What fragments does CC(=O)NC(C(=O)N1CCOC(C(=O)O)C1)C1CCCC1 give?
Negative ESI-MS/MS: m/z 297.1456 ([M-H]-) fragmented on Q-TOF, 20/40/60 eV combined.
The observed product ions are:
MAJOR (> 30 %):
130.051 [C5H8NO3-]	167.119 [C9H15N2O-]	209.129 [C11H17N2O2-]	297.146 [C14H21N2O5-]
MODERATE (5–30 %):
142.087 [C7H12NO2-]	166.087 [C9H12NO2-]	179.119 [C10H15N2O-]	184.098 [C9H14NO3-]
